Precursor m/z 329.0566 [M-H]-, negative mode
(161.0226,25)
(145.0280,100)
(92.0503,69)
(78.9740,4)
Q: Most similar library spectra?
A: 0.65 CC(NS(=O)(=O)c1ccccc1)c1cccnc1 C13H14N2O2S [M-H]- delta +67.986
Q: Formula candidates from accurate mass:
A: C14H13F3N2O2S (-3.4 ppm), C20H11FN2S (+3.6 ppm), C17H15O5P (-5.6 ppm), C22H12ClF (+8.2 ppm); 100 CHNOPSFCl formulas within 10 ppm
Q: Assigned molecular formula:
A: C14H13F3N2O2S
Q: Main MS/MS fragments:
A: 145.0280 C7H4F3-, 92.0503 C6H6N-, 78.9740 HNO2S-
Q: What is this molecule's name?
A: N-[2-(pyridin-2-yl)ethyl]-4-(trifluoromethyl)benzene-1-sulfonamide
Q: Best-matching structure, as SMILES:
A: O=S(=O)(NCCc1ccccn1)c1ccc(C(F)(F)F)cc1
Q: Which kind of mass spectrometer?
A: Bruker timsTOF Pro 2
Q: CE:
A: 60 eV
Q: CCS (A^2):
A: 176.6
